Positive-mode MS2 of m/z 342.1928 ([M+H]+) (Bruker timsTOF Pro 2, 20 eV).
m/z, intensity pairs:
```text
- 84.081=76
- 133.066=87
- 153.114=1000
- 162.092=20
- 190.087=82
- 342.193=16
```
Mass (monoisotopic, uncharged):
341.1852
Precursor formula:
C18H24N5O2+
Peak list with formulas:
190.087 C11H12NO2+, 153.114 C7H13N4+, 133.066 C9H9O+, 84.081 C5H10N+
How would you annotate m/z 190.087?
C11H12NO2+
Which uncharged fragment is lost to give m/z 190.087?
C7H12N4
Do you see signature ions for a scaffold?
84.081 = tetrahydropyridinium (piperidine type)
What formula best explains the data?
C18H23N5O2
Ring/double-bond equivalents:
10
Which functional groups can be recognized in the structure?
amide, benzene ring, piperidine
Give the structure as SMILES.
Cc1cc(C)cc(C(=O)NCC(=O)N2CCCCC2c2nc[nH]n2)c1
